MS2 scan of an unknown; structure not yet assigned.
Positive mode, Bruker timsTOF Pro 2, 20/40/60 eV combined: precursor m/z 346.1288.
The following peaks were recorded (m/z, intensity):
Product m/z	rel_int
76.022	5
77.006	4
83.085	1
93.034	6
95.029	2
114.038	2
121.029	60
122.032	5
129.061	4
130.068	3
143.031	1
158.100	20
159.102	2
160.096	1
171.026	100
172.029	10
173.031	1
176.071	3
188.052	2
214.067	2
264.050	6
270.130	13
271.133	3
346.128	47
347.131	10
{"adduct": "[M+H]+", "formula": "C16H21F2NO3S", "smiles": "CCC1(CC)CN(C(=O)c2ccc(OC(F)F)cc2)CCS1=O", "name": "4-[4-(difluoromethoxy)benzoyl]-2,2-diethyl-1lambda4-thiomorpholin-1-one"}
